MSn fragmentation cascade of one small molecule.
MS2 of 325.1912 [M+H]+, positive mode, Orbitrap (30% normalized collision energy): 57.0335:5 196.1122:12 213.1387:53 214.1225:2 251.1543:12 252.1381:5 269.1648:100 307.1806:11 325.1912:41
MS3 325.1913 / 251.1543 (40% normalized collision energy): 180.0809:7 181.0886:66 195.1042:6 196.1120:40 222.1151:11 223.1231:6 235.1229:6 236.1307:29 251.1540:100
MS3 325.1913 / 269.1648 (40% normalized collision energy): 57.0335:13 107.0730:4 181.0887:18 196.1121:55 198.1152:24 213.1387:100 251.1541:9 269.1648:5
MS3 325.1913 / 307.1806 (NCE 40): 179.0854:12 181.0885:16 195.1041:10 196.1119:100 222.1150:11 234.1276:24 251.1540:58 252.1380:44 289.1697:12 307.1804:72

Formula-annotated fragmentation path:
C20H25N2O2+, minus C3H6O2 gives C17H19N2+
C20H25N2O2+, minus C3H4O gives C17H21N2O+
C20H25N2O2+, minus H2O gives C20H23N2O+
Which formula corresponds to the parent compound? C20H24N2O2. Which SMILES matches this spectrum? CCC(=O)Nc1ccc(-c2ccc(NC(=O)CC)c(C)c2)cc1C. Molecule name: N-[3,3'-dimethyl-4'-(propionylamino)[1,1'-biphenyl]-4-yl]propanamide.
